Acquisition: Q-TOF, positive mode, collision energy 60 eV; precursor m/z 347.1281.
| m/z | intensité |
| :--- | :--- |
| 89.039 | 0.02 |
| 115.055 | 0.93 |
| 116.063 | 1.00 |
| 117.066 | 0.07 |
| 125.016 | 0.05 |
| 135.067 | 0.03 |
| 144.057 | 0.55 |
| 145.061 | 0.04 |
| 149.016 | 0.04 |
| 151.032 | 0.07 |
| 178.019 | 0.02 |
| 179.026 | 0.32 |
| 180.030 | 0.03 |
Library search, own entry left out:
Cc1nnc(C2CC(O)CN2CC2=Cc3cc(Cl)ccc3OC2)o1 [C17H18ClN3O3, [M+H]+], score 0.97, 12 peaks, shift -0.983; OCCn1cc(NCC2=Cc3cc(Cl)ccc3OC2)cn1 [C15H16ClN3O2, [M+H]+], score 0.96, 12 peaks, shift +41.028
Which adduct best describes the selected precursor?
[M+H]+
Candidate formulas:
C12H22ClF3N4S (+0.7 ppm), C17H19ClN4O2 (+3.4 ppm), C9H24Cl2N8S (-3.9 ppm), C17H27ClOS2 (+4.7 ppm), C14H23ClN4O2S (-6.4 ppm); 87 CHNOPSFCl formulas within 10 ppm
Provide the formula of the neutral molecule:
C17H19ClN4O2
What's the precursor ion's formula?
C17H20ClN4O2+
Which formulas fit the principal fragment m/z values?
179.026 C10H8ClO+, 116.063 C9H8+, 115.055 C9H7+
What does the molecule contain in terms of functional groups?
methoxy, tertiary amine, benzene ring, pyrrolidine, aryl chloride
Give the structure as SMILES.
COC1CC(c2ncn[nH]2)N(CC2=Cc3cc(Cl)ccc3OC2)C1
